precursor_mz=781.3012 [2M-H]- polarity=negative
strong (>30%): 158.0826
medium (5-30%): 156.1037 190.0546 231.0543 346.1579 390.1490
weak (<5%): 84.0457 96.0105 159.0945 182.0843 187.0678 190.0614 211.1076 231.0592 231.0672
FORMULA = C19H22FN3O5
FRAGMENTS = 158.0826 C7H12NO3-; 156.1037 C8H14NO2-
NAME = 2-{3-[3-(3-fluoro-4-methylphenyl)-1,2,4-oxadiazol-5-yl]-N-(oxan-4-yl)propanamido}acetic acid
SMILES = Cc1ccc(-c2noc(CCC(=O)N(CC(=O)O)C3CCOCC3)n2)cc1F
INSTRUMENT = Bruker timsTOF Pro 2
COLLISION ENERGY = 60 eV
CCS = 266.2
